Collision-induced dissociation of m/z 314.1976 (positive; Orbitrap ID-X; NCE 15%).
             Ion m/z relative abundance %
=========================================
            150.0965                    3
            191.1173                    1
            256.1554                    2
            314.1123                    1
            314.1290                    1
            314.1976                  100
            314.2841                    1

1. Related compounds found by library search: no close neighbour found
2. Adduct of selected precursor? [M+H]+
3. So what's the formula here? C17H23N5O
4. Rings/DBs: 9
5. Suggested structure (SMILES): Cc1cnc(NCc2ccnc(N3CCOC(C)C3)c2)nc1C
